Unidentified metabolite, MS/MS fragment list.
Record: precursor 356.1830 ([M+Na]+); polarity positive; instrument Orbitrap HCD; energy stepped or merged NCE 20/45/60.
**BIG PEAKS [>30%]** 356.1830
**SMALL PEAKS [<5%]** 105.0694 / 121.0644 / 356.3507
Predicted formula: C19H27NO4
Output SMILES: C1CCCC1(CNC(=O)CCC(=O)OCC)c1ccc(OC)cc1
